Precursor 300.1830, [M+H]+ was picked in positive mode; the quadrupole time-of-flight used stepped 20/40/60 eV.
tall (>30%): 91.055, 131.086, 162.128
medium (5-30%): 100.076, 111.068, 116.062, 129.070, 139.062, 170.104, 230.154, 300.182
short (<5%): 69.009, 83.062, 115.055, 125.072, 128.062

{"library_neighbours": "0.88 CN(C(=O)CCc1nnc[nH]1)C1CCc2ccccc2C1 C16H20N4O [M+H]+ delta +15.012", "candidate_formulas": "C14H26N3O2P (-1.8 ppm), C16H21N5O (+3.7 ppm), C11H27FN3O3P (-5.6 ppm); 15 CHNOPSFCl formulas within 10 ppm", "formula": "C16H21N5O", "smiles": "CN(C(=O)CCCc1nnn[nH]1)C1CCc2ccccc2C1"}
